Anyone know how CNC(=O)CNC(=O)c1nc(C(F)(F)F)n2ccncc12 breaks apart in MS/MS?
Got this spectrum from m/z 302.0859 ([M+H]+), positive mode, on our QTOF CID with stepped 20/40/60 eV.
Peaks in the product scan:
243.0493[100] <C9H6F3N4O+>
214.0229[77] <C8H3F3N3O+>
302.0863[48] <C11H11F3N5O2+>
225.0392[26] <C9H4F3N4+>
187.0364[18]
130.0417[9]
271.0446[8] <C10H6F3N4O2+>
186.0289[7] <C9H4N3O2+>
159.0175[7]
168.0370[7] <C7H4F2N3+>
119.0484[5]
198.0291[4]
92.0384[3]
120.0551[3] <C6H6N3+>
166.0211[3] <C7H2F2N3+>
132.0074[3]
92.0151[3]
118.0410[3]
CCS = 168.1
